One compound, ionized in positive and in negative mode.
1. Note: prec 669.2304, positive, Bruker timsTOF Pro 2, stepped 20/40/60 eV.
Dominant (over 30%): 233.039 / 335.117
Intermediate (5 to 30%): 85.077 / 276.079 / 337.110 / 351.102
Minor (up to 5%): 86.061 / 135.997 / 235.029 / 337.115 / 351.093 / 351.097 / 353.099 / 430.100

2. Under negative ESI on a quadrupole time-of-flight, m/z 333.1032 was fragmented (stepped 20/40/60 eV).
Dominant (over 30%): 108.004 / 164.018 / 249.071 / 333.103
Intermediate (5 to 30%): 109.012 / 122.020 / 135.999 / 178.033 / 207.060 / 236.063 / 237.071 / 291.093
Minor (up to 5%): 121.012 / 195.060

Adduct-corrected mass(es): 334.1116 from 669.2304 as [2M+H]+, 334.1105 from 333.1032 as [M-H]-.
Q: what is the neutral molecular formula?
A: C15H18N4O3S
Q: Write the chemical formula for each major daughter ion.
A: from the [M-H]- precursor, 291.093 C13H15N4O2S-, 249.071 C12H13N2O2S-, 164.018 C8H6NOS-, 122.020 C7H6S-, 108.004 C6H4S-
Q: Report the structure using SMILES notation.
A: CC(=O)NCCNC(=O)c1ccc(SCc2nc(C)no2)cc1
